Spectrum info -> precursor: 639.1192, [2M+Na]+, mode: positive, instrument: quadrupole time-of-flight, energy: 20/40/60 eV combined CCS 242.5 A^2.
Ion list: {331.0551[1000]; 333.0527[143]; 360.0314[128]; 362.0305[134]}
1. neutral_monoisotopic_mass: 308.0653
2. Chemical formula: C14H16N2O2S2
3. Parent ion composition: C28H32N4NaO4S4+
